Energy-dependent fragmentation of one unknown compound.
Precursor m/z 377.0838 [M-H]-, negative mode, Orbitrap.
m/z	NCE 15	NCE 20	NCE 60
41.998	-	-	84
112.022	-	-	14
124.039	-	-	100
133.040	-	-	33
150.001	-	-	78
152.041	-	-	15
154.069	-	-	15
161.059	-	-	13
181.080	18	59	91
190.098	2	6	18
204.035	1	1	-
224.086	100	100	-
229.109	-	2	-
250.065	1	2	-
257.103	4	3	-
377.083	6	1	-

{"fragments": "224.086 C10H14N3OS-, 181.080 C9H13N2S-, 152.041 C7H8N2S-, 150.001 C7H4NOS-, 133.040 C7H5N2O-, 112.022 C5H6NS-, 41.998 CNO-", "formula": "C17H19ClN4O2S", "name": "PROTO-1", "smiles": "CCN1CCc2c(sc(NC(=O)Nc3ccc(Cl)cc3)c2C(N)=O)C1"}
